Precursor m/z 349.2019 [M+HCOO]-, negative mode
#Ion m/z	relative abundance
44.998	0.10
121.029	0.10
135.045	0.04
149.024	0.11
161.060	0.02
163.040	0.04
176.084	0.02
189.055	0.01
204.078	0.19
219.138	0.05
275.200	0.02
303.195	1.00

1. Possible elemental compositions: C19H28O3 (-0.5 ppm), C14H29ClN4O (+2.3 ppm), C13H29N4O2P (+2.9 ppm); 7 CHNOPSFCl formulas within 5 ppm
2. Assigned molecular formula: C19H28O3
3. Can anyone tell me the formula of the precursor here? C20H29O5-
4. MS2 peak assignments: 303.195 C19H27O3-; 219.138 C14H19O2-; 204.078 C12H12O3-; 149.024 C8H5O3-; 121.029 C7H5O2-
5. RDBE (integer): 6
6. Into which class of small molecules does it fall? Quinone and hydroquinone lipids
7. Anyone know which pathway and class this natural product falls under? Polyketides; Aromatic polyketides
8. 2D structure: CCCCCCCc1c(O)cc(CC=C(C)C)c(O)c1C=O
9. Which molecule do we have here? Flavoglaucin
10. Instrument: Orbitrap ID-X
11. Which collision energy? stepped or merged NCE 15/20/60
